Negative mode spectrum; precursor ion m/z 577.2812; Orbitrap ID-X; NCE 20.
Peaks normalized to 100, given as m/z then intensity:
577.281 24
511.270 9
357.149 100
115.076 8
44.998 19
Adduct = [M+HCOO]-
Neutral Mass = 532.2836
Formula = C30H41FO7
Rdbe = 10
Class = Steroids and steroid derivatives / Pregnane steroids
Smiles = CC12C=CC(=O)C=C1CCC1C3CC4OC(C)(C)OC4(C(=O)COC(=O)CC(C)(C)C)C3(C)CC(O)C12F
Name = Triamcinolone hexacetonide
